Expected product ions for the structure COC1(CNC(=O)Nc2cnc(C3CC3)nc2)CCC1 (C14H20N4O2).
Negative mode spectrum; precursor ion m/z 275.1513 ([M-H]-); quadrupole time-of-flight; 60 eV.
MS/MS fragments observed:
|m/z|RA|annotation|
|---:|---:|---:|
|107.062|1.00|C6H7N2-|
|134.073|0.75|C7H8N3-|
|133.064|0.18||
|107.049|0.18||
|106.054|0.10|C6H6N2-|
|132.057|0.04|C7H6N3-|
Collision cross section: 174.3
